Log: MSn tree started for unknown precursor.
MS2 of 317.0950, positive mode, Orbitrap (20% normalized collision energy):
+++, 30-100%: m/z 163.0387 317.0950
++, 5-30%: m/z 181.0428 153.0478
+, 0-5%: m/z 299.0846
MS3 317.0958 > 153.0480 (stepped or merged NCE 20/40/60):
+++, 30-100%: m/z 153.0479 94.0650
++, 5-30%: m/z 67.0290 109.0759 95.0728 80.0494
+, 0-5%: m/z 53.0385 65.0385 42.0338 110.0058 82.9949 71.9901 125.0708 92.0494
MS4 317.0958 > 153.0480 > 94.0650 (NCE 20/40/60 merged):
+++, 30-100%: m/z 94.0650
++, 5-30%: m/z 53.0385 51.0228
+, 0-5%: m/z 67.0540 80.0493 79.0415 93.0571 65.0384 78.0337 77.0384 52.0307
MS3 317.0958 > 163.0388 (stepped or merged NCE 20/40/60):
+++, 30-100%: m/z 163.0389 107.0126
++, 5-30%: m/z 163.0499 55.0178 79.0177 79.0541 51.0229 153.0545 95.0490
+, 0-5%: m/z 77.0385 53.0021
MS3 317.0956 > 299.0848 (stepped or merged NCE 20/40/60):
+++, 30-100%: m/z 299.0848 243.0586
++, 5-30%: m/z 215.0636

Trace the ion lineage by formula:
C16H17N2O3S+ -(C9H8O3)-> C7H9N2S+ -(CHNS)-> C6H8N+
C16H17N2O3S+ -(C7H10N2S)-> C9H7O3+
C16H17N2O3S+ -(H2O)-> C16H15N2O2S+
What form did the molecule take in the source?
[M+H]+
Based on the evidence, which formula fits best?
C16H16N2O3S
What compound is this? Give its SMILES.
Cc1cc(C)nc(SCC(=O)c2ccc3c(c2)OCCO3)n1
Which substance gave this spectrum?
1-(2,3-dihydro-1,4-benzodioxin-6-yl)-2-[(4,6-dimethyl-2-pyrimidinyl)sulfanyl]ethanone
